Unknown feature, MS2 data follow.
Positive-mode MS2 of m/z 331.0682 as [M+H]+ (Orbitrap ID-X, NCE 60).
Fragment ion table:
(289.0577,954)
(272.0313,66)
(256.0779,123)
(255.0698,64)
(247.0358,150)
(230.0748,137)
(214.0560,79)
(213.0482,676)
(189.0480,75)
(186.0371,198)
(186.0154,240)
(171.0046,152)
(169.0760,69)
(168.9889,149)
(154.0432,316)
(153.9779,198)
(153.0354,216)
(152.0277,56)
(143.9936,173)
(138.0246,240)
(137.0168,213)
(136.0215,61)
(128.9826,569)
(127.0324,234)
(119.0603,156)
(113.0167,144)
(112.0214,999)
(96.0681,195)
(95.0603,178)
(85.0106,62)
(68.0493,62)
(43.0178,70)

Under [M+H]+, neutral M equals 331.0682 - 1.0073 = 330.0609 Da.
Even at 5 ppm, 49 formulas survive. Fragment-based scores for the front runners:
C15H14N4OS2 +0.1 ppm, 100%
C9H13F3N4O4S -0.1 ppm, 87%
C10H17F2N2O4PS -1.7 ppm, 85%
C10H14F4N4S2 +4.0 ppm, 85%
Scoring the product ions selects C15H14N4OS2 (mass error +0.1 ppm, RDBE 11).
Diagnostic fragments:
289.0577 C13H13N4S2+, loss of ketene (C2H2O)
272.0313 C13H10N3S2+, loss of C2H5NO
138.0246 C6H6N2S+, loss of C9H9N2OS
137.0168 C6H5N2S+, loss of C9H10N2OS
127.0324 C5H7N2S+, loss of C10H8N2OS
113.0167 C4H5N2S+, loss of C11H10N2OS
43.0178 C2H3O+, loss of C13H12N4S2
Substructure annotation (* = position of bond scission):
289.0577 *Nc1nc(C)c(-c2csc(Nc3ccccc3)n2)s1
272.0313 *c1nc(C)c(-c2csc(Nc3ccccc3)n2)s1
113.0167 *Nc1nc(C)c(*)s1
It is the C15H14N4OS2 compound drawn as CC(=O)Nc1nc(C)c(-c2csc(Nc3ccccc3)n2)s1.
